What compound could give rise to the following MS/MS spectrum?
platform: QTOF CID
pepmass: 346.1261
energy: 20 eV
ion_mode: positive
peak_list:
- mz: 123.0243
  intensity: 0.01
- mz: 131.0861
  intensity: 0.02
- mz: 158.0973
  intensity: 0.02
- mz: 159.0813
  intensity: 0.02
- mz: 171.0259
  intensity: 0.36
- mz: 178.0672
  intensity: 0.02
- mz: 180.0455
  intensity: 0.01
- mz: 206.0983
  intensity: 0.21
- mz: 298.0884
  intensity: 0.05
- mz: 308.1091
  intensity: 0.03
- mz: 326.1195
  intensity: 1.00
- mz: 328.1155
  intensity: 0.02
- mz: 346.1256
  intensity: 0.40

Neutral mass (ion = [M+H]+): 346.1261 - 1.0073 = 345.1188 Da.
The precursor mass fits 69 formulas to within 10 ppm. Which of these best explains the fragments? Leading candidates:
C13H23Cl2F2N3O +0.6 ppm, 81%
C10H20FN3O9 +1.4 ppm, 82%
C12H17F2N7OS +1.4 ppm, 99%
C19H17F2NO3 +3.4 ppm, 98%
Result: C19H17F2NO3 (+3.4 ppm, RDBE 11). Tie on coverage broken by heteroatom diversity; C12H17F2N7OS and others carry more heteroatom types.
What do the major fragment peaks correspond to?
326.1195 C19H17FNO3+, loss of hydrogen fluoride (FH)
298.0884 C17H13FNO3+, loss of C2H5F
171.0259 C8H5F2O2+, loss of C11H13NO
Portions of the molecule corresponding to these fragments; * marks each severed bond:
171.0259 *C(=O)c1ccccc1OC(F)F
Annotation: O=C(c1ccccc1OC(F)F)N1CCC2(C1)OCc1ccccc12, C19H17F2NO3
